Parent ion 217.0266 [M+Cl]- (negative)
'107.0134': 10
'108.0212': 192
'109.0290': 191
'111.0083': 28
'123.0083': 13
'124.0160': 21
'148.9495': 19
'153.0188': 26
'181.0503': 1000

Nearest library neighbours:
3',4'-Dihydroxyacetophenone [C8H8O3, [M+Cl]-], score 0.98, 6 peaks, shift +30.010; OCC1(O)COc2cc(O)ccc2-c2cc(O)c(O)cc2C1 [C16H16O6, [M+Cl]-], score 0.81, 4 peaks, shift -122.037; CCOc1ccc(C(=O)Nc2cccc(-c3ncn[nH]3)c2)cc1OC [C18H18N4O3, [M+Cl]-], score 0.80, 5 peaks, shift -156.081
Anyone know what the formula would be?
C9H10O4
State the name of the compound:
Ethyl 3,4-dihydroxybenzoate
Give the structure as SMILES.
CCOC(=O)c1ccc(O)c(O)c1
Which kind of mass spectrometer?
Orbitrap ID-X
Which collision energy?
NCE 15/20/60 merged
